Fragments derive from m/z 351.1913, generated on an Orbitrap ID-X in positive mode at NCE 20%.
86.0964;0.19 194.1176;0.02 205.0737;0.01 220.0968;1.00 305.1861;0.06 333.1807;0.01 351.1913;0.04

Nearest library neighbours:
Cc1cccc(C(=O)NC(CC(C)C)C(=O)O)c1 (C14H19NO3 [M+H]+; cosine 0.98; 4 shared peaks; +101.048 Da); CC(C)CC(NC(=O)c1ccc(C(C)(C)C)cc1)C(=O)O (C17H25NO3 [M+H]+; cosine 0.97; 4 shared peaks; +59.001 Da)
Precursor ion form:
[M+H]+
Provide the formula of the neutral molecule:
C18H26N2O5
Fingerprint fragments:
86.0964 = leucine/isoleucine immonium
State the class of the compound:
Organic acids and derivatives / Carboxylic acids and derivatives
Molecular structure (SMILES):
COc1cc2c(cc1OC)CN(C(=O)NC(CC(C)C)C(=O)O)CC2
